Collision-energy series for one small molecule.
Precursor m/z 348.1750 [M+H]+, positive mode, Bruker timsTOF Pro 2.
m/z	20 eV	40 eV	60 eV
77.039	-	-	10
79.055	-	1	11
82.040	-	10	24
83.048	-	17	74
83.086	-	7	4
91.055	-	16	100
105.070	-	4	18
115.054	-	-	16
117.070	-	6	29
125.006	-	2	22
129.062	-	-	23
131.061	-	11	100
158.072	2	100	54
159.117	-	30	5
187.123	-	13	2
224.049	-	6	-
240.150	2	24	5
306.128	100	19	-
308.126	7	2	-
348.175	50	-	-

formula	C18H25N3O2S
smiles	CC(C)n1nccc1NS(=O)(=O)c1ccc(C2CCCCC2)cc1
name	4-cyclohexyl-N-[1-(propan-2-yl)-1H-pyrazol-5-yl]benzene-1-sulfonamide
